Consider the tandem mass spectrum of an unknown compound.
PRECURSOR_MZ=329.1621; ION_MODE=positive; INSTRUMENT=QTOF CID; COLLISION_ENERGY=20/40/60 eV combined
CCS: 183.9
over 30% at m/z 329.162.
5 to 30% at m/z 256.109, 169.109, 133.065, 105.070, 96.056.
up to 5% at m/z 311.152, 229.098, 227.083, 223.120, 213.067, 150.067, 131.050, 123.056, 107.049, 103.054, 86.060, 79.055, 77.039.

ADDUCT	[M+H]+
FRAGMENTS	256.109 C14H14N3O2+; 133.065 C9H9O+; 105.070 C8H9+
DIAGNOSTIC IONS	77.039 = phenyl
FORMULA	C17H20N4O3
GROUPS	amide; benzene ring; pyrazole
SMILES	CN(C)C(=O)Cn1cc(NC(=O)C2COc3ccccc3C2)cn1
